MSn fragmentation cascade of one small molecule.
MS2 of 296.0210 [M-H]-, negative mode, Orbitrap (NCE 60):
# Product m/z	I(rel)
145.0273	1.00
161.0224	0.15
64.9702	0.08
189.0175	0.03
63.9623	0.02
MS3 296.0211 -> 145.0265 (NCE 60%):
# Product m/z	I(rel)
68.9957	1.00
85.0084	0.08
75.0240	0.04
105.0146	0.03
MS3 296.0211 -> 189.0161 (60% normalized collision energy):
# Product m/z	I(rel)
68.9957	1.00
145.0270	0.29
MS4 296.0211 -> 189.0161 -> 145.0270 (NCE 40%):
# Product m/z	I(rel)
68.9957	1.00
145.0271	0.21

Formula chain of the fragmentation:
C10H9F3NO4S- -(C3H5NO4S)-> C7H4F3-
formula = C10H10F3NO4S
smiles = CN(CC(=O)O)S(=O)(=O)c1ccc(C(F)(F)F)cc1
